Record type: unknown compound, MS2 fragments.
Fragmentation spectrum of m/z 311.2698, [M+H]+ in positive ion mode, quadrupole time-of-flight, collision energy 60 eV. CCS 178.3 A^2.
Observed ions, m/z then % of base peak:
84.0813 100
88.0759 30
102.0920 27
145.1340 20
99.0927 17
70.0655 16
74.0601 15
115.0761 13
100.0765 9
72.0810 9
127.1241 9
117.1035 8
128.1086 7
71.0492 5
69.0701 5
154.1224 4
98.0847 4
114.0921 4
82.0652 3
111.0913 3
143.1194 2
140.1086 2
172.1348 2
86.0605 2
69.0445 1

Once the [M+H]+ adduct is accounted for, M = 311.2698 - 1.0073 = 310.2625 Da.
We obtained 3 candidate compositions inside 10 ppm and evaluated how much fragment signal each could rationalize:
C18H34N2O2 +1.6 ppm, 99%
C11H31FN8O +6.6 ppm, 36%
C16H33F3N2 +9.5 ppm, 3%
Taking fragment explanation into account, C18H34N2O2 ranks highest (+1.6 ppm; RDBE 3).
With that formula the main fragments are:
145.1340 C7H17N2O+, loss of C11H18O
102.0920 C5H12NO+, loss of C13H23NO
99.0927 C5H11N2+, loss of C13H24O2
88.0759 C4H10NO+, loss of C14H25NO
84.0813 C5H10N+, loss of C13H25NO2
Putative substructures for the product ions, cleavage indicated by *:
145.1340 *OCCN1CCCN(*)CC1
99.0927 *N1CCCN(*)CC1
88.0759 *N(*)C(=O)C(C)C
Formula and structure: C18H34N2O2; CC(C)C(=O)N1CCCN(CCOC2CCCCCC2)CC1
